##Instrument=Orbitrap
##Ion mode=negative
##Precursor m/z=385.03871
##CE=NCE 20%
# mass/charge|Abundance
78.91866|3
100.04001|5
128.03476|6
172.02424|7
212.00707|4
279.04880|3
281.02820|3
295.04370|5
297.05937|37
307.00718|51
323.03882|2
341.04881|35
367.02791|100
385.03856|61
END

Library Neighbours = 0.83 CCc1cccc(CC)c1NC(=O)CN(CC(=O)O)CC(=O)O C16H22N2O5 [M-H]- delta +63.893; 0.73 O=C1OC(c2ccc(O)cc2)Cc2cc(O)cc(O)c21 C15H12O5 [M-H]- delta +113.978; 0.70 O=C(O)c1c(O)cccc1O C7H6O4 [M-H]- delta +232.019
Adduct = [M-H]-
Neutral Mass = 386.0477
Formula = C15H19BrN2O5
Precursor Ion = C15H18BrN2O5-
Fragments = 367.02791 C15H16BrN2O4-; 341.04881 C14H18BrN2O3-; 307.00718 C13H12BrN2O2-; 297.05937 C13H18BrN2O-; 295.04370 C13H16BrN2O-; 172.02424 C6H6NO5-; 128.03476 C5H6NO3-; 100.04001 C4H6NO2-
Diagnostic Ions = 78.91866 = bromide
Smiles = Cc1cc(C)c(NC(=O)CN(CC(=O)O)CC(=O)O)c(C)c1Br
Name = Mebrofenin
